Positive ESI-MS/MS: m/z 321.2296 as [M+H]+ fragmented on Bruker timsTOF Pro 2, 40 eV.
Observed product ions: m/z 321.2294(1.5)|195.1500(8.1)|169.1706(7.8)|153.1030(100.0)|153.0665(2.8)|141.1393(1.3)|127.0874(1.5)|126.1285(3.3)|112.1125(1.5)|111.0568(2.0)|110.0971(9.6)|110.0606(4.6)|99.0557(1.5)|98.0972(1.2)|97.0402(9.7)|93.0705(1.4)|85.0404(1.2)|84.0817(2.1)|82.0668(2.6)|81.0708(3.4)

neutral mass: 320.2212
formula: C17H28N4O2
rdbe: 6
groups: tertiary amine, urea, pyrrolidine
smiles: CCc1cc(CNC(=O)N2CCC3CCC(C2)N3C(C)C)on1
